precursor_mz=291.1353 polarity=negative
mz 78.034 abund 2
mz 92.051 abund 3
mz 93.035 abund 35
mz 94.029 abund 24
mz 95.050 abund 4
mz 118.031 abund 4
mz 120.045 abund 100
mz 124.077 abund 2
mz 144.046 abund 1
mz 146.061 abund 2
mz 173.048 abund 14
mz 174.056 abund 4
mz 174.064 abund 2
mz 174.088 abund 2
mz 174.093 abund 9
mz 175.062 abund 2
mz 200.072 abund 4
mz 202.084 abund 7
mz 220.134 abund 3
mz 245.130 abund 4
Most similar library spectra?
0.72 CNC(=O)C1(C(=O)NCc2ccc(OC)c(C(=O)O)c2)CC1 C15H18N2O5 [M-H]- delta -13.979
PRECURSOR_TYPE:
[M-H]-
Formulas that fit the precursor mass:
C15H20N2O4 (+0.9 ppm), C12H21FN2O5 (-3.0 ppm), C13H25O5P (-4.7 ppm); 23 CHNOPSFCl formulas within 10 ppm
Formula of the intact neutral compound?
C15H20N2O4
Formula, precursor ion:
C15H19N2O4-
Product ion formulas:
120.045 C7H6NO-; 94.029 C5H4NO-; 93.035 C6H5O-
Which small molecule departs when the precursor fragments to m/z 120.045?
C8H13NO3
What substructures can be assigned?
carboxylic acid; amide; tertiary amine; furan
Candidate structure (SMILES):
CN(C)CC1(C(=O)N2CCc3occc3C2C(=O)O)CC1
MS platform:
Bruker timsTOF Pro 2
Energy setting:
40 eV
CCS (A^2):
179.4
